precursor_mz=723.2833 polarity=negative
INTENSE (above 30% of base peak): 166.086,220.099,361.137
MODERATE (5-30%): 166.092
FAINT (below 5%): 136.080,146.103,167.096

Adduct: [2M-H]-
Formula: C19H20F2N2O3
Precursor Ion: C38H39F4N4O6-
Name: 1-(3,4-difluorophenyl)-N-[1-(oxan-4-yl)prop-2-yn-1-yl]-5-oxopyrrolidine-3-carboxamide
Smiles: C#CC(NC(=O)C1CC(=O)N(c2ccc(F)c(F)c2)C1)C1CCOCC1
Instrument: Bruker timsTOF Pro 2
Collision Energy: 20/40/60 eV combined
Ccs: 262.9
